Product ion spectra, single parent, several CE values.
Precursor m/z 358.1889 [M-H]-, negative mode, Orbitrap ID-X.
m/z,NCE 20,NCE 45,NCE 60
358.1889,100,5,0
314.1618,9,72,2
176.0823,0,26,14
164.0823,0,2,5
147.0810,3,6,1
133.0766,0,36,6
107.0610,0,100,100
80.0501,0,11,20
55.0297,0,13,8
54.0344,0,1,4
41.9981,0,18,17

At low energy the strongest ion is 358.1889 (C18H24N5O3-), but at high energy 107.0610 (C6H7N2-) outgrows it.
1. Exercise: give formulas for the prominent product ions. 314.1618 C16H20N5O2-, 176.0823 C9H10N3O-, 133.0766 C8H9N2-, 107.0610 C6H7N2-, 80.0501 C5H6N-, 55.0297 C2H3N2-, 41.9981 CNO-
2. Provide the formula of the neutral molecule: C18H25N5O3
3. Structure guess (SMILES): c1(C(=O)N2CCC(C)(c3nc(C)no3)CC2)n[nH]c2c1CC(C)OC2C
